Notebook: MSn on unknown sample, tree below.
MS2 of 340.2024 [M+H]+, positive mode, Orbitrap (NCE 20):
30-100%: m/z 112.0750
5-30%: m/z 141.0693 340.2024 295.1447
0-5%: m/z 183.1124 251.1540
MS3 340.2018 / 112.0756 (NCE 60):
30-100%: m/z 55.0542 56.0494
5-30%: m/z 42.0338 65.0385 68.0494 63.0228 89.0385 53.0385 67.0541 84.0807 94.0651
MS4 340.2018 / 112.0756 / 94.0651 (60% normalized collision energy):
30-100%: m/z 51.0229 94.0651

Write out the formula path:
C20H26N3O2+, minus C14H16N2O gives C6H10NO+, minus H2O gives C6H8N+
FORMULA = C20H25N3O2
SMILES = CN(C)C(=O)N1CCC(C(=O)NCc2cccc3ccccc23)CC1
